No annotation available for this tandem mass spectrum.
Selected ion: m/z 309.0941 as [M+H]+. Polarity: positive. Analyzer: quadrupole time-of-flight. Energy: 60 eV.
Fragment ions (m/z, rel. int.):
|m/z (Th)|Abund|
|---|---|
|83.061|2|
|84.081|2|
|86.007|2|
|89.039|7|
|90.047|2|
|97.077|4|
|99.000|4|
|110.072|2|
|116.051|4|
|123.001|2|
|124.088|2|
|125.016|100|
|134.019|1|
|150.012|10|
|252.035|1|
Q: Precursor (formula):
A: C14H18ClN4S+
Q: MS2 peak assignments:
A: 150.012 C6H4N3S+, 125.016 C5H5N2S+, 89.039 C7H5+
Q: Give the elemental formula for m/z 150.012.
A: C6H4N3S+
Q: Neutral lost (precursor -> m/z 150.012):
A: C8H14ClN
Q: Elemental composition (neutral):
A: C14H17ClN4S
Q: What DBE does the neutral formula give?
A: 8
Q: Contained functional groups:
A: secondary amine; aniline nitrogen; benzene ring; piperazine; aryl chloride
Q: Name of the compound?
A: (3R)-1-{5-[(4-chlorophenyl)methyl]-1,3,4-thiadiazol-2-yl}-3-methylpiperazine
Q: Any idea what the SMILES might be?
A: CC1CN(c2nnc(Cc3ccc(Cl)cc3)s2)CCN1
